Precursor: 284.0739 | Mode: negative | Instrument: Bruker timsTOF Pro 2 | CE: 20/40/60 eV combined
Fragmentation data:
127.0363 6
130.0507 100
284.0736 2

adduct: [M-H]-
neutral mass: 285.0813
formula: C13H13F2NO4
smiles: C1COC(C(=O)O)CN1C(=O)Cc1c(F)cccc1F
